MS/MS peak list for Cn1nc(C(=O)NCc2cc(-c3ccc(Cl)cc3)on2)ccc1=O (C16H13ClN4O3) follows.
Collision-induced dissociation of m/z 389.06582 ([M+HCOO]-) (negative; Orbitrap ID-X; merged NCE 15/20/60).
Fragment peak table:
343.06004 62 C16H12ClN4O3-
178.00616 100 C9H5ClNO-
135.99512 28
65.99789 13 C3NO-
44.99775 10
